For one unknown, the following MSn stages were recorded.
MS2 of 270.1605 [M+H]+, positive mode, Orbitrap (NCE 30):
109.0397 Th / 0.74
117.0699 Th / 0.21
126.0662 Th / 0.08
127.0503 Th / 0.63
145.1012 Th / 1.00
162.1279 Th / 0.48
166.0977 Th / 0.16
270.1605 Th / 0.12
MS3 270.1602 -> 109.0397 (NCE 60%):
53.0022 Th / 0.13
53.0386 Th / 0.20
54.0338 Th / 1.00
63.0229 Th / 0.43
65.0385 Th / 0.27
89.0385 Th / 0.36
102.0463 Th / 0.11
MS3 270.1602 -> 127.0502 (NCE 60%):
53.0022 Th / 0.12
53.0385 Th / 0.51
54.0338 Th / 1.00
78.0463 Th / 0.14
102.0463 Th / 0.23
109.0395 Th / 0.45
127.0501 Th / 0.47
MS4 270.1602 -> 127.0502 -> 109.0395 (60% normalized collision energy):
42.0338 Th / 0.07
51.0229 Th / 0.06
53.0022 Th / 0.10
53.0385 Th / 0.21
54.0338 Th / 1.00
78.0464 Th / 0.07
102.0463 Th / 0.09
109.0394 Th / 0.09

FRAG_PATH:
C16H20N3O+ -(C11H15N)-> C5H5N2O+
Top-ranked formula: C16H19N3O. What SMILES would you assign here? CCC1Cc2ccccc2CN1C(=O)c1cc(C)[nH]n1.
